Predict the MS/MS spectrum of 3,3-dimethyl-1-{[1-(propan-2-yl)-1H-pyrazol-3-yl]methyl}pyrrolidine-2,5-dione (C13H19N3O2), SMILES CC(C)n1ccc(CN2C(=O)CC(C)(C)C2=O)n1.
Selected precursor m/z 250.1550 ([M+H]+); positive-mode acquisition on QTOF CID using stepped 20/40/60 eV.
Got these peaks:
+++ [>30%]: m/z 81.0448 250.1556 208.1086 123.0921
+ [<5%]: m/z 140.0713
